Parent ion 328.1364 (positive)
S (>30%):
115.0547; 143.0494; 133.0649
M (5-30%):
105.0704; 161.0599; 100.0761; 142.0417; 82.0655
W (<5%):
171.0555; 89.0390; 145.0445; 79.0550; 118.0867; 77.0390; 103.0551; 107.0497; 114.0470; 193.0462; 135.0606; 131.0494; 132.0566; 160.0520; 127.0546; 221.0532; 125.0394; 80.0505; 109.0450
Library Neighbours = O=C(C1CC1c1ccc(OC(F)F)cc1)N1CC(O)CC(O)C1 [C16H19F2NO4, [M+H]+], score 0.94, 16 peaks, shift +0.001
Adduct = [M+H]+
Candidate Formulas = C16H19F2NO4 (+2.8 ppm), C11H20ClF2N5O2 (+5.4 ppm), C16H20ClF2N3 (-6.9 ppm), C12H21F3N3O2P (-9.9 ppm); 46 CHNOPSFCl formulas within 10 ppm
Formula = C16H19F2NO4
Fragments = 161.0599 C10H9O2+; 143.0494 C10H7O+; 133.0649 C9H9O+; 115.0547 C9H7+; 105.0704 C8H9+
Groups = amide, alcohol, benzene ring, pyrrolidine
Smiles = O=C(C1CC1c1ccc(OC(F)F)cc1)N1CC(O)CC1CO
Instrument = Bruker timsTOF Pro 2
Collision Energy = 60 eV
